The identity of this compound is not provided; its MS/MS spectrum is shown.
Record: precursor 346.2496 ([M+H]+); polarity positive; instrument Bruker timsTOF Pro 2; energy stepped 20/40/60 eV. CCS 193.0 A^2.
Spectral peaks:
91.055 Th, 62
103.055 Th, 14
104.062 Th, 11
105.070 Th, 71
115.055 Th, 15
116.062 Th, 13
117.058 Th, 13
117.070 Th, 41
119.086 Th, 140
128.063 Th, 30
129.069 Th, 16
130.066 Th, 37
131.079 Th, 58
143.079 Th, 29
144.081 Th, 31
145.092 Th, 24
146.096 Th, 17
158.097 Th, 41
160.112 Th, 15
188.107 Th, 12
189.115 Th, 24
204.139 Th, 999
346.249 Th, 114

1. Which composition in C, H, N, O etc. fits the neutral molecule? C20H31N3O2
2. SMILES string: Cc1ccc(C(CN2CCOCC2)NCC(=O)NC2CCCC2)cc1
